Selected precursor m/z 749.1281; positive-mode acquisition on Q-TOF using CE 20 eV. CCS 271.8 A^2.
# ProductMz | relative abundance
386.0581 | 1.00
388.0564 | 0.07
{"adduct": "[2M+Na]+", "formula": "C16H14FN3O4S", "fragments": "386.0581 C16H14FN3NaO4S+"}
